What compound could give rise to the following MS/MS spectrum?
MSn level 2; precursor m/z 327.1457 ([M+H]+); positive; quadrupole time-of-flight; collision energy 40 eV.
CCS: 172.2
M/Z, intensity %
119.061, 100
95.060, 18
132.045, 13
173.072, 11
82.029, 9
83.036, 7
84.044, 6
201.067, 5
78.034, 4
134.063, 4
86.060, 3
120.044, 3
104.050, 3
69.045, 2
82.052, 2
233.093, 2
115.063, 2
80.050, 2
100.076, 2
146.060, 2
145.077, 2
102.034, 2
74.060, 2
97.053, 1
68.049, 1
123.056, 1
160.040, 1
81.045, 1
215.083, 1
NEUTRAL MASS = 326.1379
PRECURSOR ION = C17H19N4O3+
FRAGMENTS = 132.045 C8H6NO+; 119.061 C7H7N2+; 95.060 C5H7N2+
FORMULA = C17H18N4O3
RDBE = 11
GROUPS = amide; methoxy; nitrile; benzene ring; pyrrolidine; imidazole
SMILES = COC1CC(c2ncc[nH]2)N(C(=O)COc2ccccc2C#N)C1
